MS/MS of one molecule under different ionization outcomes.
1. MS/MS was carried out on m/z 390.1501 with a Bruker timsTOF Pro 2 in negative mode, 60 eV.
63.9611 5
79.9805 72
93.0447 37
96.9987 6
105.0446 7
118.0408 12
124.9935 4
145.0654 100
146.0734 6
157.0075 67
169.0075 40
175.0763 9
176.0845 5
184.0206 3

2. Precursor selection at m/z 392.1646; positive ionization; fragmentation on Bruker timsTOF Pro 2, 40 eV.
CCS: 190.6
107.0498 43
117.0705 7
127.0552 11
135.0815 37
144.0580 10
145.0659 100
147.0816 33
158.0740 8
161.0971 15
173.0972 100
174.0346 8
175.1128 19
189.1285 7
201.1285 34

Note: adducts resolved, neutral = 391.1574 from 390.1501 as [M-H]-; 391.1573 from 392.1646 as [M+H]+.
Molecular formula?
C19H25N3O4S
Annotate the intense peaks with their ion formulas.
from the [M-H]- precursor, 169.0075 C6H5N2O2S-; 157.0075 C5H5N2O2S-; 145.0654 C10H9O-; 93.0447 C5H5N2-; 79.9805 H2NO2S-
Compound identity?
2-({[4-(4-ethoxyphenyl)oxan-4-yl]methyl}amino)pyridine-3-sulfonamide
Structure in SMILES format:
CCOc1ccc(C2(CNc3ncccc3S(N)(=O)=O)CCOCC2)cc1
